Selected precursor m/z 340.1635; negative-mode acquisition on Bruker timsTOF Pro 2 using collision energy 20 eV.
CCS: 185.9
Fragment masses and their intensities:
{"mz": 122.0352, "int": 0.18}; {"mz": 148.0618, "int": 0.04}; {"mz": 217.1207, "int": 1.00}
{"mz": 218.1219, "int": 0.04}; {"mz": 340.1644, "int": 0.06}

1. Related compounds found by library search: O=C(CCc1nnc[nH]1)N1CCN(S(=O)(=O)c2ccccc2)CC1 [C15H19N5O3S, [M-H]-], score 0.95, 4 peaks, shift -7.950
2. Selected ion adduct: [M-H]-
3. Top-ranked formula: C15H19N9O
4. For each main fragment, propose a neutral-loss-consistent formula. 217.1207 C10H13N6-; 148.0618 C6H6N5-; 122.0352 C5H4N3O-
5. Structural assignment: Cn1ncc2c(N3CCN(C(=O)NCc4cc[nH]n4)CC3)ncnc21
